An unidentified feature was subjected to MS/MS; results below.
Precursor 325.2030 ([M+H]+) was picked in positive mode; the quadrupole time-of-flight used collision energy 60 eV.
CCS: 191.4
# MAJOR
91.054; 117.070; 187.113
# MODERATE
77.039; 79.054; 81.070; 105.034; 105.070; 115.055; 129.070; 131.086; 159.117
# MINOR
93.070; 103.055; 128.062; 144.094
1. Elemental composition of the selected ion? C19H25N4O+
2. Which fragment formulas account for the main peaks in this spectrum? 187.113 C13H15O+; 131.086 C10H11+; 117.070 C9H9+; 115.055 C9H7+; 105.070 C8H9+; 105.034 C7H5O+; 91.054 C7H7+; 77.039 C6H5+
3. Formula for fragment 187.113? C13H15O+
4. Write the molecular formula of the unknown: C19H24N4O
5. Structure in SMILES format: Cc1nnc2n1CCN(C(=O)c1ccc(C3CCCCC3)cc1)C2
6. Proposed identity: 7-(4-cyclohexylbenzoyl)-3-methyl-5H,6H,7H,8H-[1,2,4]triazolo[4,3-a]pyrazine
